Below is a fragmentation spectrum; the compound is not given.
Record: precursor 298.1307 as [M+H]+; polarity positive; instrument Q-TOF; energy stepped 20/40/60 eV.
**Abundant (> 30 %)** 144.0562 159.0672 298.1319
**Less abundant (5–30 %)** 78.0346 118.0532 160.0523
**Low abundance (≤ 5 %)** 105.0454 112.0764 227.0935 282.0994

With [M+H]+ as the ion type, we get M = 298.1307 - 1.0073 = 297.1234.
Accurate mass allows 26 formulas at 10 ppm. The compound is C15H15N5O2 (+2.9 ppm, 11 rings plus double bonds).
Assigned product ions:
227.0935 C12H11N4O+, loss of C3H5NO
160.0523 C8H6N3O+, loss of C7H10N2O
159.0672 C8H7N4+, loss of C7H9NO2
118.0532 C7H6N2+, loss of C8H10N3O2
112.0764 C6H10NO+, loss of C9H6N4O
105.0454 C6H5N2+, loss of C9H11N3O2
78.0346 C5H4N+, loss of C10H12N4O2
Here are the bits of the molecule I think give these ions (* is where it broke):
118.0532 *c1cnc2ccccn12
112.0764 *C1(C)CCC(=O)NC1
In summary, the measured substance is CC1(c2nc(-c3cnc4ccccn34)no2)CCC(=O)NC1, of composition C15H15N5O2.
